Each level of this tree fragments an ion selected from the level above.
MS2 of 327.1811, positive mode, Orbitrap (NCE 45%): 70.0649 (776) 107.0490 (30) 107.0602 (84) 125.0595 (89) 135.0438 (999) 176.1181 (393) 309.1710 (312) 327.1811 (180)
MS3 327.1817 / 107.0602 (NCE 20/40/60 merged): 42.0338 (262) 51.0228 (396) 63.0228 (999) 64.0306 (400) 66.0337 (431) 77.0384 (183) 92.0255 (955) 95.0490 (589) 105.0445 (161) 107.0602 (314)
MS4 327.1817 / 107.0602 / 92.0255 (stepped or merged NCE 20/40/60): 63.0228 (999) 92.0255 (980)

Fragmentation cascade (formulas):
C18H23N4O2+, minus C12H16N2O2 gives C6H7N2+
{"adduct": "[M+H]+", "formula": "C18H22N4O2", "smiles": "COc1cccc(C(=O)NCc2nc(C)cc(N3CCCC3)n2)c1"}
